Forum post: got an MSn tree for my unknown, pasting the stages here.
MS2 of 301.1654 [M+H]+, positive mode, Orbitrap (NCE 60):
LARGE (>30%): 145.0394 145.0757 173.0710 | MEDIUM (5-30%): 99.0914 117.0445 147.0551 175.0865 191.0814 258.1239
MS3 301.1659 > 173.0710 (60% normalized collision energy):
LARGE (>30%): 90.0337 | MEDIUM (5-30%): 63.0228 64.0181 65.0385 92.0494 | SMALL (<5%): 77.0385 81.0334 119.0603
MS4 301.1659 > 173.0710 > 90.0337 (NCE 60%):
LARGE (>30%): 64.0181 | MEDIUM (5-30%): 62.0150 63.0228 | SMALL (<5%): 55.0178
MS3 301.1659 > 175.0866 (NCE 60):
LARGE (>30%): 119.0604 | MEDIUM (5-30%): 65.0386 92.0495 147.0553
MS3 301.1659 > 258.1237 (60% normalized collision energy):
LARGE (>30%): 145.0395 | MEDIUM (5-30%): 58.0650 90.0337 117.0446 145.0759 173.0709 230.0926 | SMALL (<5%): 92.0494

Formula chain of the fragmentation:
C16H21N4O2+ -(C6H12N2O)-> C10H9N2O+
C16H21N4O2+ -(C6H10N2O)-> C10H11N2O+
C16H21N4O2+ -(C2H5N)-> C14H16N3O2+
What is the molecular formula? C16H20N4O2. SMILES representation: CCn1c(=O)c(C(=O)N2CCN(C)CC2)nc2ccccc21. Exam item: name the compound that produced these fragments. 1-ETHYL-3-(4-METHYLPIPERAZINE-1-CARBONYL)-1,2-DIHYDROQUINOXALIN-2-ONE.
